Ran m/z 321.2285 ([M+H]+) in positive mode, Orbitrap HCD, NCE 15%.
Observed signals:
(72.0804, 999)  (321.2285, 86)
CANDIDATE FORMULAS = C17H28N4O2 (0.0 ppm), C10H28N10S (-2.1 ppm), C12H29ClN8 (+2.7 ppm), C16H32O6 (+4.2 ppm), C10H25FN10O (+4.8 ppm); 7 CHNOPSFCl formulas within 5 ppm
FORMULA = C17H28N4O2
PRECURSOR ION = C17H29N4O2+
SMILES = CN(C)CCOc1cc(CNC(=O)N2CCCC2(C)C)ccn1
